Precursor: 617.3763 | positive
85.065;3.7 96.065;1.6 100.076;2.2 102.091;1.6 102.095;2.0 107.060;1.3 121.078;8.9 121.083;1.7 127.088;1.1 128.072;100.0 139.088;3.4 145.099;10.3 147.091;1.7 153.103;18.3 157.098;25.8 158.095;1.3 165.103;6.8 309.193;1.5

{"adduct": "[2M+H]+", "neutral_mass": "308.1848", "formula": "C15H24N4O3", "fragments": "157.098 C7H13N2O2+, 153.103 C8H13N2O+, 128.072 C6H10NO2+", "smiles": "O=C(NCC1CCCOC1c1cn[nH]c1)N1CCCC1CO", "name": "(2R)-2-(hydroxymethyl)-N-{[(2RS,3SR)-2-(1H-pyrazol-4-yl)oxan-3-yl]methyl}pyrrolidine-1-carboxamide", "instrument": "Bruker timsTOF Pro 2", "collision_energy": "60 eV", "ccs": "251.4"}
